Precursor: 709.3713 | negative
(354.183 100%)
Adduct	[2M-H]-
Formula	C20H25N3O3
Instrument	Bruker timsTOF Pro 2
Collision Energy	40 eV
Ccs	261.3
